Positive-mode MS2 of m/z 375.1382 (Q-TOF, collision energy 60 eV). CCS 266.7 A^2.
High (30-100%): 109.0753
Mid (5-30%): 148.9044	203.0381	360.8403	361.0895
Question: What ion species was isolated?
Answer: [M+H]+
Question: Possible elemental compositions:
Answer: C22H21F3S (-1.8 ppm), C19H22N2O4S (+2.4 ppm), C21H23ClO4 (+6.5 ppm), C16H24Cl2N4O2 (+8.8 ppm); 113 CHNOPSFCl formulas within 10 ppm
Question: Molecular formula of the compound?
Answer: C19H22N2O4S
Question: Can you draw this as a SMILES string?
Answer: Cc1cc(CNC(=O)C2(O)CCc3ccccc3C2)ccc1S(N)(=O)=O
Question: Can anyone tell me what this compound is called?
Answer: 2-hydroxy-N-[(3-methyl-4-sulfamoylphenyl)methyl]-1,2,3,4-tetrahydronaphthalene-2-carboxamide
